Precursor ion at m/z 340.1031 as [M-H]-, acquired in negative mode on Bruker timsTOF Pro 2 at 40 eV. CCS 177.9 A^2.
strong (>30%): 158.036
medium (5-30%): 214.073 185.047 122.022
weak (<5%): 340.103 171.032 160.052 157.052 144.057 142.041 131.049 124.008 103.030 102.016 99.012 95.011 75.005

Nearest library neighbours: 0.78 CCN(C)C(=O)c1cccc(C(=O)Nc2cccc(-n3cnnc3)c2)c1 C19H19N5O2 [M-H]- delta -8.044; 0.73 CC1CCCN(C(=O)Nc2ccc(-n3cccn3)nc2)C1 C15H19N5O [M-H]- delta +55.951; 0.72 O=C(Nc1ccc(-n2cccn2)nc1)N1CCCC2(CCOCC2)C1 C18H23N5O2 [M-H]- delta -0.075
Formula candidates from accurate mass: C14H14F3N5O2 (+1.2 ppm), C16H20FNO4S (+2.0 ppm), C14H19F4NO2S (+9.1 ppm), C12H22ClFN3O3P (+9.5 ppm); 67 CHNOPSFCl formulas within 10 ppm
Molecular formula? C14H14F3N5O2
SMILES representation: C(F)(F)(F)C1(OC)CN(C(=O)Nc2cnn(-c3ccncc3)c2)C1
